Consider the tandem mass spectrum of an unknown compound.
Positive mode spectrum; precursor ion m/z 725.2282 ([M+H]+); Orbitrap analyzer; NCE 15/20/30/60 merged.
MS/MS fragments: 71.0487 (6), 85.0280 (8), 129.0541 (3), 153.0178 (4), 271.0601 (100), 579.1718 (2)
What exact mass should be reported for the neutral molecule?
724.2215
What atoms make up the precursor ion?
C33H41O18+
Fragment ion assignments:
271.0601 C15H11O5+, 85.0280 C4H5O2+, 71.0487 C4H7O+
Give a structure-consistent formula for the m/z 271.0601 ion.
C15H11O5+
Neutral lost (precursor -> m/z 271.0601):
C18H30O13
Which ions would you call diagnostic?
153.0178 = flavonoid A-ring RDA ion (1,3A+)
What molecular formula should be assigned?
C33H40O18
Unsaturation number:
14
Q: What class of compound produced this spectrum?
Flavonoids / Flavonoid glycosides
Predicted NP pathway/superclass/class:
Shikimates and Phenylpropanoids / Flavonoids / Flavones
Please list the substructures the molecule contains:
phenol; alcohol; glycoside; benzene ring
Resolved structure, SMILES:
CC1OC(OCC2OC(Oc3cc(O)c4c(=O)cc(-c5ccc(O)cc5)oc4c3)C(OC3OC(C)C(O)C(O)C3O)C(O)C2O)C(O)C(O)C1O
Best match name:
Ligustroflavone
Producer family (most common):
Oleaceae
